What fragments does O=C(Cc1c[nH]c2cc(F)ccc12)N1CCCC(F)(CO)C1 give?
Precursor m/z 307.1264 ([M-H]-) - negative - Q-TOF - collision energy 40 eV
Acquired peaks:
94.066 15 C6H8N-
146.041 100 C9H5FN-
148.056 46 C9H7FN-
174.036 43 C10H5FNO-
287.123 35 C16H16FN2O2-
